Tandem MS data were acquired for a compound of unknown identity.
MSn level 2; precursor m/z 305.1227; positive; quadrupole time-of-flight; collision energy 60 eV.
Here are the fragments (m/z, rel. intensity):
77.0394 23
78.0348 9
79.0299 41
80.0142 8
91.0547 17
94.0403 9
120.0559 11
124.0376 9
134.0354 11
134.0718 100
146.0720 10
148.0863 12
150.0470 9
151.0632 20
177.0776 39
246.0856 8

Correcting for [M+H]+, the parent compound comes out at 305.1227 - 1.0073 = 304.1154 Da.
formula_candidates=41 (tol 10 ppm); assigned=C12H15F3N4O2; error=+2.3 ppm; rdbe=6
Major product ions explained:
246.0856 C10H11F3N3O+, loss of C2H5NO
177.0776 C8H9N4O+, loss of C4H7F3O
148.0863 C8H10N3+, loss of C4H6F3NO2
134.0354 C6H4N3O+, loss of C6H12F3NO
124.0376 C4H5F3N+, loss of C8H11N3O2
120.0559 C6H6N3+, loss of C6H10F3NO2
94.0403 C4H4N3+, loss of C8H12F3NO2
Solution: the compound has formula C12H15F3N4O2 and SMILES CC1(C)CN(c2ccc(C(N)=O)nn2)CC(C(F)(F)F)O1.
